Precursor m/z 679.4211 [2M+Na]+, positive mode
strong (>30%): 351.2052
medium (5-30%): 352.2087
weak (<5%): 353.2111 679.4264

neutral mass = 328.2151
formula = C20H28N2O2
fragments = 351.2052 C20H28N2NaO2+
instrument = Bruker timsTOF Pro 2
collision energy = 20 eV
ccs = 267.3
